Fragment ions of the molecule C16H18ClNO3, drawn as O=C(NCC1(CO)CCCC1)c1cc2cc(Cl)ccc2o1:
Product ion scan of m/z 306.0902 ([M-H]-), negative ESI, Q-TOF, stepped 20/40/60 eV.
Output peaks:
x <- c(97.0656, 150.9958, 154.0888, 306.0929)
height <- c(1000, 929, 808, 191)
label <- c("C6H9O-", "C8H4ClO-", "C8H12NO2-", "C16H17ClNO3-")
CCS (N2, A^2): 185.6
